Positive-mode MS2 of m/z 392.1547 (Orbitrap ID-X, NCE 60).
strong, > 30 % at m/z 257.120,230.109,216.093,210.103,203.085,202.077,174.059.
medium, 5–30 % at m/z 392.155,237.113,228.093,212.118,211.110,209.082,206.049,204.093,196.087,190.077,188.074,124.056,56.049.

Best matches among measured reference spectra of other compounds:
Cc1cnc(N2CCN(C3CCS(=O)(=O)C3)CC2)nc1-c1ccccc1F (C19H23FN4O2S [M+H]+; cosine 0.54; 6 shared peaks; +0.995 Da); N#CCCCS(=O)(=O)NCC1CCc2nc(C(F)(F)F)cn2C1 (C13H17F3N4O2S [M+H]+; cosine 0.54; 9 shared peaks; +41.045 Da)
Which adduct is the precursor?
[M+H]+
Possible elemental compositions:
C18H22FN5O2S (-1.0 ppm), C21H21N5OS (+1.9 ppm), C17H26FNO6S (+2.4 ppm), C13H25N7O3S2 (+3.6 ppm), C15H23F2N5O3S (-3.9 ppm); 51 CHNOPSFCl formulas within 5 ppm
What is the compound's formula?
C18H22FN5O2S
What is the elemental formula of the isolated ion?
C18H23FN5O2S+
Translate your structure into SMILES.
c1ccc(-c2ncnc(N3CCN(S(=O)(=O)N4CCCC4)CC3)c2F)cc1
